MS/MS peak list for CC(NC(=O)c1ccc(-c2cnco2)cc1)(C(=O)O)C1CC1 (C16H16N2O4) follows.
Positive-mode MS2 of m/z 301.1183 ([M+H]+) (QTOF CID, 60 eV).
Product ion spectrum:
89.039 100 C7H5+
116.049 18 C8H6N+
117.034 10
172.042 7
144.045 6 C9H6NO+
91.054 3
Collision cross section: 170.2
